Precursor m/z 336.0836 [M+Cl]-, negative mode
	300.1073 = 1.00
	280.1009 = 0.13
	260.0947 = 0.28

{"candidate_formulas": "C10H19N7S2 (-0.5 ppm), C15H13F2N5 (+1.0 ppm), C12H14F3N5O (-2.8 ppm), C7H17F2N7O2S (+3.1 ppm), C12H20ClN5S (+4.7 ppm); 16 CHNOPSFCl formulas within 5 ppm", "formula": "C12H14F3N5O", "precursor_ion": "C12H14ClF3N5O-", "smiles": "Cc1nn(C)c(C)c1-c1cc(C(=O)NCC(F)(F)F)[nH]n1", "instrument": "Orbitrap ID-X", "collision_energy": "NCE 20%"}
